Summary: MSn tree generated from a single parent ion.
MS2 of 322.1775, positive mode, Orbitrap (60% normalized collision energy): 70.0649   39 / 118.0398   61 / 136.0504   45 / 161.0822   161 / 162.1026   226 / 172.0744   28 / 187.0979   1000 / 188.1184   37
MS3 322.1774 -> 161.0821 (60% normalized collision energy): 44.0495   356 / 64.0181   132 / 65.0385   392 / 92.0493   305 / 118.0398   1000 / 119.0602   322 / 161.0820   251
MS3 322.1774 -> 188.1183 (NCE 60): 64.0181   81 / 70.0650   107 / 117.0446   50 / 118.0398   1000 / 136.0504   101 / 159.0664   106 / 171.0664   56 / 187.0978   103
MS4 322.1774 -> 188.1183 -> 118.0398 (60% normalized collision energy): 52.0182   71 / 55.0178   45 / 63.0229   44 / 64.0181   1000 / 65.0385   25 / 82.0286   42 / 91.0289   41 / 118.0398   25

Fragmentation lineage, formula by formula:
C17H20N7+ -(C9H11N3)-> C8H9N4+
C17H20N7+ -(C6H6N4)-> C11H14N3+ -(C5H10)-> C6H4N3+
What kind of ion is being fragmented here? [M+H]+
Best-fit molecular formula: C17H19N7
Give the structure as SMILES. c1nc2c(c(N3CCN(c4ncnc5[nH]ccc45)CC3)n1)CCC2
